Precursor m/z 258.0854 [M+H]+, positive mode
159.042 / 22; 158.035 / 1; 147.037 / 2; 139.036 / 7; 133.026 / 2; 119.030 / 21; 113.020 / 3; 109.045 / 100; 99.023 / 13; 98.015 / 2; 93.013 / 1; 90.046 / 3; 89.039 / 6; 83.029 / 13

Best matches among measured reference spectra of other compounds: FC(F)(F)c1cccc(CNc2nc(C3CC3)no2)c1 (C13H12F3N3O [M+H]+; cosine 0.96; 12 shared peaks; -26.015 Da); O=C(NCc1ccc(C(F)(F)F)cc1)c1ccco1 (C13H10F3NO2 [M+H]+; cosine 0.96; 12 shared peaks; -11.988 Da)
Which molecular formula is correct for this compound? C11H10F3N3O
Product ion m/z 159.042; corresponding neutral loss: C3H5N3O
Report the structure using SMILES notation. Cc1noc(NCc2cccc(C(F)(F)F)c2)n1
Instrument: Bruker timsTOF Pro 2
Which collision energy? 60 eV
CCS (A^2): 151.1
